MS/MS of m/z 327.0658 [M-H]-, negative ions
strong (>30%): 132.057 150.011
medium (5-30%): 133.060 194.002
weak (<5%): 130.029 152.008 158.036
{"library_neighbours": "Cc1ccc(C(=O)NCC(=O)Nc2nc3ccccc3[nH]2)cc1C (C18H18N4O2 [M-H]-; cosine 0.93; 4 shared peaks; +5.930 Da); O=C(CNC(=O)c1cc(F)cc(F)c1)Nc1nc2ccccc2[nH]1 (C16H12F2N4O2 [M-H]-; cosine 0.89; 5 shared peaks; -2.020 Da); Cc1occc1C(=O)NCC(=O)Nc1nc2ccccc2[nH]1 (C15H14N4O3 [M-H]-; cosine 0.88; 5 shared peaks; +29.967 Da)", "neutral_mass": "328.0727", "candidate_formulas": "C9H13ClN10S (-1.0 ppm), C16H13ClN4O2 (+1.1 ppm), C10H14F2N2O8 (+3.8 ppm), C9H9F5N6O2 (+7.2 ppm); 95 CHNOPSFCl formulas within 10 ppm", "formula": "C16H13ClN4O2", "fragments": "194.002 C9H5ClNO2-, 150.011 C8H5ClN-, 132.057 C7H6N3-", "smiles": "c1ccc2[nH]c(NC(=O)CNC(=O)c3cccc(Cl)c3)nc2c1", "instrument": "Bruker timsTOF Pro 2", "collision_energy": "40 eV", "ccs": "180.0"}
